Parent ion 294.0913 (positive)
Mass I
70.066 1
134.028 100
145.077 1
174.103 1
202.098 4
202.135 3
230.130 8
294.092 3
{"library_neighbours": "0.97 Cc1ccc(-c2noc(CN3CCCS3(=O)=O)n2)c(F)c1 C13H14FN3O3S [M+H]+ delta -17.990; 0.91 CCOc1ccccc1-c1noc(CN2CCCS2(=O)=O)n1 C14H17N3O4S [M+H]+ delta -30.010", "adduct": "[M+H]+", "neutral_mass": "293.0834", "candidate_formulas": "C8H18F3N3OS2 (-1.1 ppm), C13H15N3O3S (+2.1 ppm), C8H10F3N7O2 (-2.7 ppm), C8H15F4N3O2S (+6.5 ppm); 42 CHNOPSFCl formulas within 10 ppm", "formula": "C13H15N3O3S", "fragments": "230.130 C13H16N3O+; 202.098 C11H12N3O+; 134.028 C4H8NO2S+", "rdbe": "8", "groups": "sulfonamide; benzene ring", "smiles": "Cc1ccccc1-c1noc(CN2CCCS2(=O)=O)n1", "instrument": "Bruker timsTOF Pro 2", "collision_energy": "20 eV", "ccs": "163.0"}
